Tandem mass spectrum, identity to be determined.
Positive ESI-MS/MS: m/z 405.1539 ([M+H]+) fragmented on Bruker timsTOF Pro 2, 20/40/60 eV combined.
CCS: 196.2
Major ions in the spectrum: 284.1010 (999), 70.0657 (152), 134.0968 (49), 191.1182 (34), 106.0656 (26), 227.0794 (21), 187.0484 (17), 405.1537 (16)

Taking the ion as [M+H]+, the neutral mass is 405.1539 - 1.0073 = 404.1466 Da.
Of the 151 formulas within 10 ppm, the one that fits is C20H19F3N4O2 (+1.5 ppm, RDBE 12).
MS2 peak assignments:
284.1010 C13H13F3N3O+, loss of C7H7NO
191.1182 C11H15N2O+, loss of C9H5F3N2O
134.0968 C9H12N+, loss of C11H8F3N3O2
70.0657 C4H8N+, loss of C16H12F3N3O2
Assign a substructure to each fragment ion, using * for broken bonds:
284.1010 *C(C)(C)NCc1nc(-c2cccc(C(F)(F)F)c2)no1
191.1182 *CNC(C)(C)C(=O)Nc1ccccc1
70.0657 *CNC(*)(C)C
Annotated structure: 2-methyl-N-phenyl-2-[({3-[3-(trifluoromethyl)phenyl]-1,2,4-oxadiazol-5-yl}methyl)amino]propanamide (C20H19F3N4O2), N(Cc1nc(-c2cccc(C(F)(F)F)c2)no1)C(C)(C)C(=O)Nc1ccccc1
